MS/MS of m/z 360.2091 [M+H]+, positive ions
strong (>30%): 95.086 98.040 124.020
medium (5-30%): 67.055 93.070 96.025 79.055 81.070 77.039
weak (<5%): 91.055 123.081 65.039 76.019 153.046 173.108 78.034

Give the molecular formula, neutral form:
C20H26FN3O2
Can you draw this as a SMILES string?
CC1CC(NC(=O)C23CCCCC2C3)CCN1C(=O)c1ccncc1F
Which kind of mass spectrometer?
Bruker timsTOF Pro 2
Collision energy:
60 eV
CCS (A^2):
186.6
